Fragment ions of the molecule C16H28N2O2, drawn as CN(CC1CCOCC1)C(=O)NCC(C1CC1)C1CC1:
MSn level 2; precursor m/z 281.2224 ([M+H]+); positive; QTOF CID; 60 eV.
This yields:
108.081	89	C7H10N+
99.081	999	C6H11O+
97.065	142	C6H9O+
82.066	912	C5H8N+
81.070	435	C6H9+
80.051	116	C5H6N+
79.054	373	C6H7+
77.039	150	C6H5+
Collision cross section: 249.6
